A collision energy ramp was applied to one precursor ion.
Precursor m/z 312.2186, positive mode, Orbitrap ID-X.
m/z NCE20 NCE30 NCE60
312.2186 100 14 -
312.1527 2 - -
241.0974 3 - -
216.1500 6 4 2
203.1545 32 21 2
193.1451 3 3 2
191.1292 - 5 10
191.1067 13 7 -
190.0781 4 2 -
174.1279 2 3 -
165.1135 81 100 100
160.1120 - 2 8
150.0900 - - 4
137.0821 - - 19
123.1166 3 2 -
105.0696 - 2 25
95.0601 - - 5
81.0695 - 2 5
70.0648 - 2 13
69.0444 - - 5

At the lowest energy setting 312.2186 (C18H26N5+) is the base peak; at the highest, 165.1135 (C8H13N4+) is.
Adduct	[M+H]+
Fragments	165.1135 C8H13N4+; 137.0821 C6H9N4+; 105.0696 C8H9+; 70.0648 C4H8N+
Formula	C18H25N5
Smiles	CCNc1ccnc(N2CCN(CCc3ccccc3)CC2)n1
Name	N-ethyl-2-[4-(2-phenylethyl)piperazin-1-yl]pyrimidin-4-amine
